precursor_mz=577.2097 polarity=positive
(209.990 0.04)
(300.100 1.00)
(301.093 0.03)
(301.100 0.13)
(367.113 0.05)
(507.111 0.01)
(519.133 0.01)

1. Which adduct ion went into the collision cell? [2M+Na]+
2. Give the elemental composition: C10H19N3O4S
3. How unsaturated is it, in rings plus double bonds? 3
4. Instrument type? Bruker timsTOF Pro 2
5. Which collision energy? stepped 20/40/60 eV
6. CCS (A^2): 222.8
